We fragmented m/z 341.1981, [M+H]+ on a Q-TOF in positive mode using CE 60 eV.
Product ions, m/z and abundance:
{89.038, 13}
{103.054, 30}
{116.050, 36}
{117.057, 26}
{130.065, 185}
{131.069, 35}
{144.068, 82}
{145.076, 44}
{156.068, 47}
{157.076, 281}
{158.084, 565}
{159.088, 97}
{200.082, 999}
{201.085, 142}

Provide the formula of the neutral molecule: C19H24N4O2
Resolved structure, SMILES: O=C(NCc1cccc(-n2ccnc2)c1)N1CC2CCCC(C1)C2O
